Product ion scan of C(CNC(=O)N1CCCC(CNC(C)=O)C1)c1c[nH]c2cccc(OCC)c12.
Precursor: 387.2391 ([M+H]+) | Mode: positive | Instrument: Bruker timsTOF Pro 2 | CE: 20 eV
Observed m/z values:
above 30% of base peak: [157.134 [C8H17N2O+] 387.239 [C21H31N4O3+]]
5-30%: [183.113 [C9H15N2O2+] 188.107 [C12H14NO+]]
below 5%: [231.113 [C13H15N2O2+]]
CCS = 189.0
